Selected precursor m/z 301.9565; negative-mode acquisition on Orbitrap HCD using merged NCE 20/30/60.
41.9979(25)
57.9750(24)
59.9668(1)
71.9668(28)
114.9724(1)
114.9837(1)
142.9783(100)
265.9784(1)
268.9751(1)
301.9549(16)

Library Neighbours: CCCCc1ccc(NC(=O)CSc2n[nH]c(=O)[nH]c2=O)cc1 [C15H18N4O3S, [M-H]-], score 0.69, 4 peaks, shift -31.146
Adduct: [M-H]-
Neutral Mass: 302.9636
Formula: C10H7Cl2N3O2S
Fragments: 41.9979 CNO-
Smiles: O=c1[nH]nc(SCc2cc(Cl)ccc2Cl)c(=O)[nH]1
Name: 6-[(2,5-dichlorobenzyl)sulfanyl]-1,2,4-triazine-3,5(2H,4H)-dione
